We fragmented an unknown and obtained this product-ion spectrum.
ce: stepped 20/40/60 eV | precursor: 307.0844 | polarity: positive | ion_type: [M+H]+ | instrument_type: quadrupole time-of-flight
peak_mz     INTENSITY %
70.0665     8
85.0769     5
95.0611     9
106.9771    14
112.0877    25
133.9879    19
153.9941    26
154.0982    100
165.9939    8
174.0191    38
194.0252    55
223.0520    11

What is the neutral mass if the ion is [M+H]+? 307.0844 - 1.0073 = 306.0771 Da.
Elemental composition C11H13F3N4OS (+3.0 ppm, RDBE 6), picked from 65 formulas within 10 ppm.
Taking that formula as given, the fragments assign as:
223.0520 C8H10F3N2S+, loss of C3H4N2O
194.0252 C7H7F3NS+, loss of C4H7N3O
165.9939 C5H3F3NS+, loss of C6H11N3O
154.0982 C7H12N3O+, loss of C4H2F3NS
153.9941 C4H3F3NS+, loss of C7H11N3O
112.0877 C5H10N3+, loss of C6H4F3NOS
70.0665 C4H8N+, loss of C7H6F3N3OS
Answer: C11H13F3N4OS, CCC(NCc1noc(C)n1)c1nc(C(F)(F)F)cs1
